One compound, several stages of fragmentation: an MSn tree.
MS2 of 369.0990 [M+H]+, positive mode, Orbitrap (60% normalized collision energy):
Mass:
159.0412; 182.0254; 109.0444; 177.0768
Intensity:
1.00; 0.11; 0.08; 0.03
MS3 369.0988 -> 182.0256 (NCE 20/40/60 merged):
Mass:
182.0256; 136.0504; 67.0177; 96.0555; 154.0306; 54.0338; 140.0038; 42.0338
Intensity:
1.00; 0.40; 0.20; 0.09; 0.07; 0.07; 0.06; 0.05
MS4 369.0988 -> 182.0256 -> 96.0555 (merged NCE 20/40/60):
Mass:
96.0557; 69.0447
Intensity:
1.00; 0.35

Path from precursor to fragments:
C16H16F3N4OS+ -(C10H10F3)-> C6H6N4OS+
{"formula": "C16H15F3N4OS", "smiles": "CCCc1cc(=O)nc2[nH]nc(SCc3cccc(C(F)(F)F)c3)n12"}
